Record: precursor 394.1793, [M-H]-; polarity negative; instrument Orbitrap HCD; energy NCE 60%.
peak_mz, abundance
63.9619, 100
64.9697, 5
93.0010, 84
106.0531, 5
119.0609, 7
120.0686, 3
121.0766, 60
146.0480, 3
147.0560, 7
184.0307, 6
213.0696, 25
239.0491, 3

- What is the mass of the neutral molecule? 395.1879
- Candidate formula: C19H29N3O4S
- Fragment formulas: 213.0696 C9H13N2O2S-; 184.0307 C7H8N2O2S-; 147.0560 C8H7N2O-; 121.0766 C7H9N2-; 119.0609 C7H7N2-; 93.0010 C2H5O2S-; 64.9697 HO2S-; 63.9619 O2S-
- Structure, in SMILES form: CCS(=O)(=O)Nc1ccc(NC(=O)NC2C(C)C(OC)C23CCC3)cc1C
